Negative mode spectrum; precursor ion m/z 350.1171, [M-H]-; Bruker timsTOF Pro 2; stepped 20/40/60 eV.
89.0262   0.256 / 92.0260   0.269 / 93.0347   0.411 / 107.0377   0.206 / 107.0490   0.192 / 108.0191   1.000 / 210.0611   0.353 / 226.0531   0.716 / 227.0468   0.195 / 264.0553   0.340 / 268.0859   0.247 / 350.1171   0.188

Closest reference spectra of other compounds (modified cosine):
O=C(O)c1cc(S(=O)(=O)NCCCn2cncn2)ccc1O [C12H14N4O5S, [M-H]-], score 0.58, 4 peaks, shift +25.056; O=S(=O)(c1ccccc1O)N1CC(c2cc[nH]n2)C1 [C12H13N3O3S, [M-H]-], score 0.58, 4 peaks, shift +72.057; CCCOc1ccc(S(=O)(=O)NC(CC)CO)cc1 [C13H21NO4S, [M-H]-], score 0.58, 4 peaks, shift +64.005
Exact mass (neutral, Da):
351.1253
Possible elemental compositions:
C16H21N3O4S (-2.6 ppm), C13H23Cl2N5O2 (+4.3 ppm), C17H17N7S (-6.4 ppm), C19H20F3NS (-7.1 ppm); 75 CHNOPSFCl formulas within 10 ppm
What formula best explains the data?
C16H21N3O4S
Fragmentation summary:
226.0531 C10H12NO3S-, 107.0490 C7H7O-, 107.0377 C6H5NO-, 93.0347 C6H5O-
Predicted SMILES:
CC(C)c1nnc(COc2ccccc2S(=O)(=O)NCC2CC2)o1
Title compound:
N-(cyclopropylmethyl)-2-{[5-(propan-2-yl)-1,3,4-oxadiazol-2-yl]methoxy}benzene-1-sulfonamide
